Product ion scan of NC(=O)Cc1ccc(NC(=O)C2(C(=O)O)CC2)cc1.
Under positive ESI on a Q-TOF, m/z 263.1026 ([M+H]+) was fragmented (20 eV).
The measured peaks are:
# m/z (Th), rel. int., Annotation
246.0766, 10, C13H12NO4+
245.0927, 48, C13H13N2O3+
228.0675, 11, C13H10NO3+
218.0817, 27, C12H12NO3+
200.0711, 22, C12H10NO2+
151.0872, 100, C8H11N2O+
134.0602, 14, C8H8NO+
113.0236, 35, C5H5O3+
106.0657, 40, C7H8N+
95.0138, 7, C5H3O2+
Ion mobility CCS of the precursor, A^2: 164.3
